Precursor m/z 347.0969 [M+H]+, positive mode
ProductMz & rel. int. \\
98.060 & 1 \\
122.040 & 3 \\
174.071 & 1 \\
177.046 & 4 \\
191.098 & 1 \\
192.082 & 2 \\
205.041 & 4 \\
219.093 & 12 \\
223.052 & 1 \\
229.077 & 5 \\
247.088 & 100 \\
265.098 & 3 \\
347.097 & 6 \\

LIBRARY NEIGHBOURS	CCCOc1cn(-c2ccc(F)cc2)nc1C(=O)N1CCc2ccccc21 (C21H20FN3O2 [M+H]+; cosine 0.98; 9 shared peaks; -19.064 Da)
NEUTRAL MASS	346.0900
FORMULA	C16H15FN4O2S
FRAGMENTS	247.088 C13H12FN2O2+, 229.077 C13H10FN2O+, 219.093 C12H12FN2O+, 205.041 C10H6FN2O2+, 177.046 C9H6FN2O+
RDBE	11
SMILES	CCCOc1cn(-c2ccc(F)cc2)nc1C(=O)Nc1nccs1
INSTRUMENT	Orbitrap ID-X
COLLISION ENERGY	NCE 30%
